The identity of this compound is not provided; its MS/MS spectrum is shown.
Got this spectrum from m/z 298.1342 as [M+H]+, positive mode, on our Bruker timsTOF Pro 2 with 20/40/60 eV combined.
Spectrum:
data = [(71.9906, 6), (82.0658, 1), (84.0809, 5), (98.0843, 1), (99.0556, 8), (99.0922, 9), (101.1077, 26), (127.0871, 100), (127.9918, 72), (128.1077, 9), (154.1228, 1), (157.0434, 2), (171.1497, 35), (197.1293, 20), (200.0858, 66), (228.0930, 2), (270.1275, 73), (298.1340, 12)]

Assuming [M+H]+, subtracting the adduct gives 298.1342 - 1.0073 = 297.1269 Da for the neutral.
Of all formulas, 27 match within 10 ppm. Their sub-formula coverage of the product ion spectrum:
C12H19N5O2S +3.3 ppm, 100%
C7H20ClN9S +6.2 ppm, 100%
C9H17F2N5O4 +6.9 ppm, 99%
C14H20ClN3O2 +8.5 ppm, 99%
While C12H19N5O2S and C7H20ClN9S explain an equal share of the peaks, the assignment goes to C12H19N5O2S (+3.3 ppm, RDBE 6).
Which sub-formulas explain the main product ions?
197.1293 C10H17N2O2+, loss of C2H3N3S
171.1497 C9H19N2O+, loss of C3HN3OS
127.9918 C3H2N3OS+, loss of C9H18N2O
127.0871 C6H11N2O+, loss of C6H9N3OS
101.1077 C5H13N2+, loss of C7H7N3O2S
Fragments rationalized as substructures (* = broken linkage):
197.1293 *C(=O)N1CCCN(C(=O)C(C)C)CC1
171.1497 *N1CCCN(C(=O)C(C)C)CC1
127.9918 *C(=O)Nc1cnns1
101.1077 *N1CCCN(*)CC1
The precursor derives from 4-(2-methylpropanoyl)-N-(1,2,3-thiadiazol-5-yl)-1,4-diazepane-1-carboxamide (C12H19N5O2S), SMILES CC(C)C(=O)N1CCCN(C(=O)Nc2cnns2)CC1.
